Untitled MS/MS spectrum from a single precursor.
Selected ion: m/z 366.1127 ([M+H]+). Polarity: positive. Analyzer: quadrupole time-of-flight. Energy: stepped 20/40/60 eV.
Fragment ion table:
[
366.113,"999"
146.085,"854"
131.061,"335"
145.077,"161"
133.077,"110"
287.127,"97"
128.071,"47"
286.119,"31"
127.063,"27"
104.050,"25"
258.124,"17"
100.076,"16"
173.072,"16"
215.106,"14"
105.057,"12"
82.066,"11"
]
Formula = C16H19N3O5S
Rdbe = 9
Smiles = c1cccc2nc(CS(C)(=O)=O)n(CC(=O)N3CCCC3C(=O)O)c12
Name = 1-{2-[2-(methanesulfonylmethyl)-1H-1,3-benzodiazol-1-yl]acetyl}pyrrolidine-2-carboxylic acid
